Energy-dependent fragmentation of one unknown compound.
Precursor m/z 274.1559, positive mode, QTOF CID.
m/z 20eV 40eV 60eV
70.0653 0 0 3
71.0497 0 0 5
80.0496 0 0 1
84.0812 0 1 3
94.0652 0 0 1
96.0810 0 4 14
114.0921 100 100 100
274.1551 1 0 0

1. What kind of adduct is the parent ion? [M+H]+
2. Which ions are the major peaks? 114.0921 C6H12NO+, 96.0810 C6H10N+
3. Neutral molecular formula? C15H19N3O2
4. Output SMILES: Cc1ccc(-c2noc(CN3CCC(O)CC3)n2)cc1
5. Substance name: 1-{[3-(4-methylphenyl)-1,2,4-oxadiazol-5-yl]methyl}piperidin-4-ol
